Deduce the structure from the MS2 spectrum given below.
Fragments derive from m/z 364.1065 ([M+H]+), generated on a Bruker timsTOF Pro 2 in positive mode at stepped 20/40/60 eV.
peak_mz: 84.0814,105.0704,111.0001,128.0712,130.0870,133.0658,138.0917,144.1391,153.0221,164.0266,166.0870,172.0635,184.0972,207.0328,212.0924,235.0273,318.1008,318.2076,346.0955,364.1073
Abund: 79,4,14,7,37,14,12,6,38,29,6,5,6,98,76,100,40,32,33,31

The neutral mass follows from [M+H]+ as 364.1065 - 1.0073 = 363.0992 Da.
Elemental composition C17H18ClN3O4 (+1.8 ppm, RDBE 10), picked from 108 formulas within 10 ppm.
Diagnostic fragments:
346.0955 C17H17ClN3O3+, loss of water (H2O)
318.1008 C16H17ClN3O2+, loss of formic acid (or H2O + CO) (CH2O2)
235.0273 C11H8ClN2O2+, loss of C6H11NO2
207.0328 C10H8ClN2O+, loss of C7H11NO3
153.0221 C7H6ClN2+, loss of C10H13NO4
130.0870 C6H12NO2+, loss of C11H7ClN2O2
84.0814 C5H10N+, loss of C12H9ClN2O4; tetrahydropyridinium (piperidine type)
Fragment-to-structure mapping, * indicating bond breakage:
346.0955 *C(=O)C1CCCCN1C(=O)CCc1nc(-c2ccc(Cl)cc2)no1
318.1008 *C1CCCCN1C(=O)CCc1nc(-c2ccc(Cl)cc2)no1
235.0273 *C(=O)CCc1nc(-c2ccc(Cl)cc2)no1
207.0328 *CCc1nc(-c2ccc(Cl)cc2)no1
Identified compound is (2R)-1-{3-[3-(4-chlorophenyl)-1,2,4-oxadiazol-5-yl]propanoyl}piperidine-2-carboxylic acid; C17H18ClN3O4; C(=O)(O)C1CCCCN1C(=O)CCc1nc(-c2ccc(Cl)cc2)no1
